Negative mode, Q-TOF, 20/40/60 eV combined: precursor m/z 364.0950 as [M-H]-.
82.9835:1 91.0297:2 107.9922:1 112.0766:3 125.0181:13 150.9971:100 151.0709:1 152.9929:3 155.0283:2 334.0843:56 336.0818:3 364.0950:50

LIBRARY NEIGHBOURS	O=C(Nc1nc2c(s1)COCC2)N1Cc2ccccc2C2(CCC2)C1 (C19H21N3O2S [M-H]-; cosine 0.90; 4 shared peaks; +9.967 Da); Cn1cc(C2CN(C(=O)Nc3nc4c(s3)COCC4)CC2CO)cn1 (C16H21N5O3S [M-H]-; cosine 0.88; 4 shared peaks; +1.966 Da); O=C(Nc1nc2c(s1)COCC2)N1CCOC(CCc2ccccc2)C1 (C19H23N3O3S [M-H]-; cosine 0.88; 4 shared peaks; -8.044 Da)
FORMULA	C14H18F3N3O3S
SMILES	FC(F)(F)C1CN(C(=O)Nc2nc3c(s2)COCC3)CC(C)(C)O1
